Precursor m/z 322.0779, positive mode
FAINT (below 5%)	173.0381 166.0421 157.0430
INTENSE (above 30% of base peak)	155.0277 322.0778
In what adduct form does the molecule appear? [M+H]+. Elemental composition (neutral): C15H16ClN3OS. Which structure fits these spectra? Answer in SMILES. CCNc1nc(C(=O)N2CCc3cc(Cl)ccc3C2)cs1. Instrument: Bruker timsTOF Pro 2. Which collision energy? 20 eV. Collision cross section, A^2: 178.2.
